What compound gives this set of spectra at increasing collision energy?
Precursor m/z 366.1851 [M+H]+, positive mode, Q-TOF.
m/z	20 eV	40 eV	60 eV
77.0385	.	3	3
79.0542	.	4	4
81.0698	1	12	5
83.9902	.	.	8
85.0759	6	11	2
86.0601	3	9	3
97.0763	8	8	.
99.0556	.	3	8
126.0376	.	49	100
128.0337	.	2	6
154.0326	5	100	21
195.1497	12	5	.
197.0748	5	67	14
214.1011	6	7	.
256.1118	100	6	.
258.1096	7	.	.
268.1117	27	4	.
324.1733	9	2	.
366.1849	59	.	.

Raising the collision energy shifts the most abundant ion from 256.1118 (C11H18N3O2S+) to 126.0376 (C6H8NS+).
- Empirical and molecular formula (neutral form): C18H27N3O3S
- Translate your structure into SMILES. CCCc1ncc(C(=O)N2CCN(C(C)=O)C3(CCOCC3)CC2)s1
